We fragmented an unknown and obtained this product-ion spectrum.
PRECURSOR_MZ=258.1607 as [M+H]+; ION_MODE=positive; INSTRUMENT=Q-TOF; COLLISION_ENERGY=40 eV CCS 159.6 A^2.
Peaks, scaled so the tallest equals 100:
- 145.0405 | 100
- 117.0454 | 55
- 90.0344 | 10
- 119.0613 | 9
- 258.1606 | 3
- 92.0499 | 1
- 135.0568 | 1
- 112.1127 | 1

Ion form [M+H]+; neutral M computed as 258.1607 - 1.0073 = 257.1534.
10 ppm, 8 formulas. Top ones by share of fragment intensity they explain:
C7H21ClFN7 +1.3 ppm, 57%
C15H19N3O +2.4 ppm, 100%
C8H16FN9 +8.4 ppm, 12%
With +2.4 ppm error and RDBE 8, C15H19N3O fits the fragments better than the alternatives.
Here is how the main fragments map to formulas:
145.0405 C8H5N2O+, loss of C7H15N
119.0613 C7H7N2+, loss of C8H13NO
117.0454 C7H5N2+, loss of C8H15NO
For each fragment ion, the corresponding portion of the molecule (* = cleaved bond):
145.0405 *C(=O)c1cccc2[nH]ncc12
119.0613 *c1cccc2[nH]ncc12
117.0454 *c1cccc2[nH]ncc12
The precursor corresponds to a C15H19N3O species with structure O=C(c1cccc2[nH]ncc12)N1CCCCCCC1.
